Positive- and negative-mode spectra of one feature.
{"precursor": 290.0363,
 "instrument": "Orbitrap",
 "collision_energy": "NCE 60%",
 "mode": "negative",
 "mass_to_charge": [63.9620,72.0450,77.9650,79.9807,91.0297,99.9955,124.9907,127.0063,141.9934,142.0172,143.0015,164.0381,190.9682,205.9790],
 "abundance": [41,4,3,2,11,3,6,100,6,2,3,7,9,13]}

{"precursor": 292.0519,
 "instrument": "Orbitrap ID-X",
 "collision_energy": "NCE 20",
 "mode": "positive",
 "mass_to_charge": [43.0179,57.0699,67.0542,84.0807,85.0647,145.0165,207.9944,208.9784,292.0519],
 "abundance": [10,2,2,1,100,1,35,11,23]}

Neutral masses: 291.0436 from 290.0363 as [M-H]-, 291.0446 from 292.0519 as [M+H]+.
- Empirical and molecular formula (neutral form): C10H14ClN3O3S
- What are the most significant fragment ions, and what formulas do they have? from the [M-H]- precursor, 205.9790 C5H5ClN3O2S-; 190.9682 C5H4ClN2O2S-; 127.0063 C5H4ClN2-; 91.0297 C5H3N2-; 63.9620 O2S-
- Canonical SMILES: CC1(NS(=O)(=O)c2cc(Cl)cnc2N)CCOC1
